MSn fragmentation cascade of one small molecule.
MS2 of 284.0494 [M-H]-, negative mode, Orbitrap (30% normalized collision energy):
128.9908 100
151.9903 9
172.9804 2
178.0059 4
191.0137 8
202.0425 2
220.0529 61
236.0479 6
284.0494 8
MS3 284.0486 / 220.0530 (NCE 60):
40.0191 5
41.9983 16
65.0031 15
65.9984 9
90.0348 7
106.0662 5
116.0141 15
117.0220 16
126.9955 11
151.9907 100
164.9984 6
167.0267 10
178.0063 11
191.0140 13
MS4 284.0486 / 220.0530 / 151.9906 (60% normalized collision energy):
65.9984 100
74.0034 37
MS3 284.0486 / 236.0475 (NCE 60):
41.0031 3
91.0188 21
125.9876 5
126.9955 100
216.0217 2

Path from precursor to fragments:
C13H12ClFNO3-, minus CHFO2 gives C12H11ClNO-, minus C5H8 gives C7H3ClNO-
C13H12ClFNO3-, minus CHFO gives C12H11ClNO2-
1. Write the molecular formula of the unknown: C13H13ClFNO3
2. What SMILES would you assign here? c1(Cl)ccc(F)c(C(=O)NC2(C(=O)O)CCCC2)c1
